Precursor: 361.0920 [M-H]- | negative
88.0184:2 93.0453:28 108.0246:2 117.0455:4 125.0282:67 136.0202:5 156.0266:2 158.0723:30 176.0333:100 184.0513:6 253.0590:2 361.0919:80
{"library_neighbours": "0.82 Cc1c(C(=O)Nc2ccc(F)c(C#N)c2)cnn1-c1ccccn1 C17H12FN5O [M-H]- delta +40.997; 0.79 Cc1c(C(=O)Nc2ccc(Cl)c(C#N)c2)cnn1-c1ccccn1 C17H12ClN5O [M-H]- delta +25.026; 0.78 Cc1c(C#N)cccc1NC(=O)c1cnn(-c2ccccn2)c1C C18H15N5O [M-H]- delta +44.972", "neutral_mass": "362.0991", "formula": "C17H13F3N4O2", "fragments": "176.0333 C7H5F3NO-, 158.0723 C9H8N3-, 93.0453 C5H5N2-", "smiles": "Cc1c(C(=O)Nc2ccc(OC(F)F)c(F)c2)cnn1-c1ccccn1", "instrument": "Bruker timsTOF Pro 2", "collision_energy": "20/40/60 eV combined", "ccs": "183.9"}
